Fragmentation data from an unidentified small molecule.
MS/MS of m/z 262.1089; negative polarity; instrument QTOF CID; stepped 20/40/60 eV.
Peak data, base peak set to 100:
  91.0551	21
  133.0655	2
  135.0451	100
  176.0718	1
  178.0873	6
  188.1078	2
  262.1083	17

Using [M-H]-, the arithmetic 262.1089 + 1.0073 gives 263.1162 Da for M.
10 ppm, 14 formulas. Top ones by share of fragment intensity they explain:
C7H17N7O2S -1.0 ppm, 99%
C14H17NO4 +1.6 ppm, 100%
C8H18N5O3P +5.5 ppm, 100%
C7H14FN7O3 +7.5 ppm, 100%
C12H14FN5O -7.8 ppm, 100%
Parsimony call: C14H17NO4 (+1.6 ppm, RDBE 7) beats C8H18N5O3P, which covers the fragments equally but needs more heteroatom kinds.
Consistent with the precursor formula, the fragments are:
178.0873 C10H12NO2-, loss of C4H4O2
91.0551 C7H7-, loss of C7H9NO4
Assign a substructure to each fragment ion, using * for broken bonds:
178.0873 *OCCN(*)C(=O)c1cccc(C)c1
91.0551 *c1cccc(C)c1
With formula C14H17NO4, the structure that explains the spectrum is Cc1cccc(C(=O)N2CCOC(CC(=O)O)C2)c1.
